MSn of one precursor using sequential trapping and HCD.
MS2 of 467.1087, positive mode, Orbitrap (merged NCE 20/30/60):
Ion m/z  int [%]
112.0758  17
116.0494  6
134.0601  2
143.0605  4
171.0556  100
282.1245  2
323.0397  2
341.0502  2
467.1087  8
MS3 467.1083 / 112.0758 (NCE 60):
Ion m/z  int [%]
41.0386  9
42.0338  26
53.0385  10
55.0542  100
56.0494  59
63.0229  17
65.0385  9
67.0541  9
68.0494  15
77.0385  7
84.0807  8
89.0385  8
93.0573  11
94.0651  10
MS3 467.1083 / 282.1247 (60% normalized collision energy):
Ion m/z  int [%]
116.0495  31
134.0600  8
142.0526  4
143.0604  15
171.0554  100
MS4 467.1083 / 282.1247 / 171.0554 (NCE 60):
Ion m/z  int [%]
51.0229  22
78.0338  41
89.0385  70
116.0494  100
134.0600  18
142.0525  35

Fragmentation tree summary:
C23H24BrN4O2+, minus C17H14BrN3O gives C6H10NO+
C23H24BrN4O2+, minus C7H8BrN gives C16H16N3O2+, minus C6H9NO gives C10H7N2O+
What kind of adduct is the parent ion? [M+H]+
Which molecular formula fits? C23H23BrN4O2
Best-matching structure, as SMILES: Cc1cc(Br)ccc1NC(=O)C1CCN(C(=O)c2cccn2-c2cccnc2)CC1
Name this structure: N-(4-BROMO-2-METHYLPHENYL)-1-[1-(PYRIDIN-3-YL)-1H-PYRROLE-2-CARBONYL]PIPERIDINE-4-CARBOXAMIDE
